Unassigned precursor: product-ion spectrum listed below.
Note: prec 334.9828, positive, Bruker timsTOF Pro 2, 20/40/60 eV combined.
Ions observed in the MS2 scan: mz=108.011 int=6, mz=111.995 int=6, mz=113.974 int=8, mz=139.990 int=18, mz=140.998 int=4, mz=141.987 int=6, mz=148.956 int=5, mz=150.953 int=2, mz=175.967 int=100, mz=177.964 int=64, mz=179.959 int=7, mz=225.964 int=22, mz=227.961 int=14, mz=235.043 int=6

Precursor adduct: [M+H]+
Give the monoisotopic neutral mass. 333.9757
Determine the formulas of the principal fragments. 225.964 C7H4Cl2F2NO+; 175.967 C6H4Cl2NO+; 139.990 C6H3ClNO+
Formula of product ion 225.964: C7H4Cl2F2NO+
What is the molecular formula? C9H10Cl2F2N2O3S
functional_groups: aniline nitrogen, sulfonamide, benzene ring, aryl chloride
Identify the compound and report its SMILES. CN(C)S(=O)(=O)Nc1cc(Cl)c(OC(F)F)c(Cl)c1
